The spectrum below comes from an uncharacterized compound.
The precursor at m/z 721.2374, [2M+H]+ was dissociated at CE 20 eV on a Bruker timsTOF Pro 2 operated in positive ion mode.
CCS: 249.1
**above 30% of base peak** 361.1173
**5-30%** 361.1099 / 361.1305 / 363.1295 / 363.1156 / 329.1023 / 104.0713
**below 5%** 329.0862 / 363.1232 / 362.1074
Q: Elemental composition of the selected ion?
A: C36H41N4O8S2+
Q: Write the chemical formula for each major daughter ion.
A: 104.0713 C4H10NO2+
Q: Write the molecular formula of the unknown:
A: C18H20N2O4S
Q: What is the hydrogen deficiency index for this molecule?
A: 10
Q: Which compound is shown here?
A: 2-methyl-3-{3-phenyl-2-[(thiophen-2-yl)formamido]propanamido}propanoic acid
Q: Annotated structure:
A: C(=O)(NC(Cc1ccccc1)C(=O)NCC(C)C(=O)O)c1cccs1
